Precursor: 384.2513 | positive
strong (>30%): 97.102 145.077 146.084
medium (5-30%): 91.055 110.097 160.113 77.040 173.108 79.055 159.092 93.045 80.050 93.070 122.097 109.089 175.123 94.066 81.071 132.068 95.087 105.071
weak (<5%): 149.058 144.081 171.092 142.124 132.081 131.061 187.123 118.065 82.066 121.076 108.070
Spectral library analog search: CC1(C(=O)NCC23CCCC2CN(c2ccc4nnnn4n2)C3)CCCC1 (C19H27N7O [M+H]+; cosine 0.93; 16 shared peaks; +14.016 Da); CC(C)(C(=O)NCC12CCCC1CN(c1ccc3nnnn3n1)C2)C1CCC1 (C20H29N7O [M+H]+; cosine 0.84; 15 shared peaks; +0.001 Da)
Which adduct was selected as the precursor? [M+H]+
Molecular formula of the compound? C20H29N7O
Can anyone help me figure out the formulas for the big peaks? 173.108 C11H13N2+; 160.113 C11H14N+; 146.084 C9H10N2+; 145.077 C9H9N2+; 110.097 C7H12N+; 97.102 C7H13+; 91.055 C7H7+; 77.040 C6H5+
Suggested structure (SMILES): n1c(N2CC3CCCC3(CNC(=O)C3(C)CCCCC3)C2)ccc2nnnn12
Instrument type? Bruker timsTOF Pro 2
Which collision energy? 60 eV
Collision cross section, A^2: 196.0
